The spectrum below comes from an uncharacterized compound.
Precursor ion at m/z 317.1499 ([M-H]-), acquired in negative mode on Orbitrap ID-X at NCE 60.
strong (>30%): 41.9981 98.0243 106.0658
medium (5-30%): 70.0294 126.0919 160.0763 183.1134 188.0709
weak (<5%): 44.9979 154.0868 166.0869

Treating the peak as [M-H]- leaves a neutral of 317.1499 + 1.0073 = 318.1572 Da.
The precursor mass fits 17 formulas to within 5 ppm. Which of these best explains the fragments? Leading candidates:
C11H23N6O3P +0.8 ppm, 98%
C10H19FN8O3 +2.4 ppm, 100%
C17H22N2O4 -2.5 ppm, 100%
Equal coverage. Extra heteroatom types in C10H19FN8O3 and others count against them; C17H22N2O4 stands (-2.5 ppm, RDBE 8).
Fragment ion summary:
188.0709 C11H10NO2-, loss of C6H11NO2
183.1134 C9H15N2O2-, loss of C8H6O2
166.0869 C9H12NO2-, loss of C8H9NO2
160.0763 C10H10NO-, loss of C7H11NO3
126.0919 C7H12NO-, loss of C10H9NO3
106.0658 C7H8N-, loss of C10H13NO4
98.0243 C4H4NO2-, loss of C13H17NO2
70.0294 C3H4NO-, loss of C14H17NO3
41.9981 CNO-, loss of C16H21NO3; cyanate
Structural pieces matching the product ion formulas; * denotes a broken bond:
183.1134 *NC(=O)C1CC(=O)N(CC(C)C)C1
166.0869 *C(=O)C1CC(=O)N(CC(C)C)C1
106.0658 *Nc1ccc(C)c(*)c1
Hence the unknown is Cc1ccc(NC(=O)C2CC(=O)N(CC(C)C)C2)cc1C(=O)O, corresponding to C17H22N2O4.
